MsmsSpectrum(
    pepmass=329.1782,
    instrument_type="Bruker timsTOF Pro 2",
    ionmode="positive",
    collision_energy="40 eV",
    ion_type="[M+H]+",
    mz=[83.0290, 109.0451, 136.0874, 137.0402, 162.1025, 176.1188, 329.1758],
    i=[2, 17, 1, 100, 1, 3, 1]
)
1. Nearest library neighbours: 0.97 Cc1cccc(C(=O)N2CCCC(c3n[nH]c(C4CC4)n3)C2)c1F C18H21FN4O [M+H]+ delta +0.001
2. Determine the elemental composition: C18H21FN4O
3. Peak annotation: 137.0402 C8H6FO+; 109.0451 C7H6F+
4. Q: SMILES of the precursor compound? Cc1cc(C(=O)N2CCCC(c3nncn3C3CC3)C2)ccc1F
